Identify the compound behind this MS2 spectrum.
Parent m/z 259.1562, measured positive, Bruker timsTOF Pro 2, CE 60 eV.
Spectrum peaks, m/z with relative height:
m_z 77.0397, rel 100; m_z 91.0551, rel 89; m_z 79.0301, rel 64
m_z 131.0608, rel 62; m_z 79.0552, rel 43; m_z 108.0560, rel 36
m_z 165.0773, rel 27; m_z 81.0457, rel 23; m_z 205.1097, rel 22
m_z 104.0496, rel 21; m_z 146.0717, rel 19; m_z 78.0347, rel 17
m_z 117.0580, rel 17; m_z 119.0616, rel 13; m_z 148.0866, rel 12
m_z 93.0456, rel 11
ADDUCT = [M+H]+
NEUTRAL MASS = 258.1481
PRECURSOR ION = C14H19N4O+
FORMULA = C14H18N4O
GROUPS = amide, aniline nitrogen, pyrrolidine
SMILES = CNC(=O)c1ccc(N2CC3CC=CCC3C2)nn1
